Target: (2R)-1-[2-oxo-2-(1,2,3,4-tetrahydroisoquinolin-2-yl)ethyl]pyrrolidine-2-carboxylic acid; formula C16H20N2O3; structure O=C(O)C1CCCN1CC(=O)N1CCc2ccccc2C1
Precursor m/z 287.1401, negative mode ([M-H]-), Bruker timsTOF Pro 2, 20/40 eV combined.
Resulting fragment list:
MAJOR: m/z 126.0565 [C6H8NO2-], 287.1403 [C16H19N2O3-]
MODERATE: m/z 110.0606 [C6H8NO-], 154.0507 [C7H8NO3-]
